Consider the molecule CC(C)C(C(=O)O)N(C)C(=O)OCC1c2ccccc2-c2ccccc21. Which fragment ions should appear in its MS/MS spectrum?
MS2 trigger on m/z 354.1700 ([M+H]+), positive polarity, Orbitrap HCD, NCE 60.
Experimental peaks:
55.0540 6
71.0727 2
86.0961 66
130.0861 2
177.0701 2
178.0779 81
179.0856 100
